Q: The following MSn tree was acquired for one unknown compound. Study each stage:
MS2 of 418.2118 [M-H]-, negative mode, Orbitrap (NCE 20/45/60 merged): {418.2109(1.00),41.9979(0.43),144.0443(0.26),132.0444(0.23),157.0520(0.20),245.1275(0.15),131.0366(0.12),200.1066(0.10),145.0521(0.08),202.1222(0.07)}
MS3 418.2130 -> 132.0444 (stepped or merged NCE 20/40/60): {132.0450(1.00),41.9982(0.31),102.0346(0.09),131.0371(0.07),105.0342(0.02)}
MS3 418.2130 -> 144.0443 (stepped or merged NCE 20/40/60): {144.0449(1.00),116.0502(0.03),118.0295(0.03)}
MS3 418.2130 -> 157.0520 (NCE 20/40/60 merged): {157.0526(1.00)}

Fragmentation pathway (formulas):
C25H28N3O3- -(C16H22N2O2)-> C9H6NO-
Molecular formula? C25H29N3O3. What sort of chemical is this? Organic acids and derivatives / Carboxylic acids and derivatives. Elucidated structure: COc1ccc2[nH]cc(CCNC(=O)C(CC(C)C)N3Cc4ccccc4C3=O)c2c1. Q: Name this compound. EiM08-27871.
